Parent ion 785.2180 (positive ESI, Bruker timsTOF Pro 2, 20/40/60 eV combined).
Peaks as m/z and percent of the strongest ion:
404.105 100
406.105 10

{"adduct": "[2M+Na]+", "formula": "C20H19N3O3S"}
